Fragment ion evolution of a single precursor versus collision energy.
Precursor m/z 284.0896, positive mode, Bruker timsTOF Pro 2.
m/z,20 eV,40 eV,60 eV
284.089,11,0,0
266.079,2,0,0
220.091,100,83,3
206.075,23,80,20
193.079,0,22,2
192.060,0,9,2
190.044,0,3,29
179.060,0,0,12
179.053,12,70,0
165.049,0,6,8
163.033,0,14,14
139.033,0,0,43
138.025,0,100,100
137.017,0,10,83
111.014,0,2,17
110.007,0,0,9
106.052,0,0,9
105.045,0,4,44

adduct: [M+H]+
fragments: 220.091 C11H14N3S+; 206.075 C10H12N3S+; 190.044 C9H8N3S+; 163.033 C8H7N2S+
formula: C12H17N3OS2
smiles: Cc1nc(NCC(C)S(C)=O)c2c(C)csc2n1
